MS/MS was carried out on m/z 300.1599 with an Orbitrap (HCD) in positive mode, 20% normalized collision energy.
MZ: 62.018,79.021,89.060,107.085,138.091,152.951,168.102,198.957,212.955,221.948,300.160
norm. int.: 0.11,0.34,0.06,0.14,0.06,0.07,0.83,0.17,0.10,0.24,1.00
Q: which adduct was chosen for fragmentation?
[M+H-H2O]+
Which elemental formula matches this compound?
C18H23NO4
Give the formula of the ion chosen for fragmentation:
C18H22NO3+
Assign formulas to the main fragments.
168.102 C9H14NO2+; 138.091 C8H12NO+; 107.085 C8H11+
Proposed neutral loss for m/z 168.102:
C9H8O
Report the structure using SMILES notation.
O=C(O)C(CC(=O)N1CCC2(CCOCC2)C1)c1ccccc1
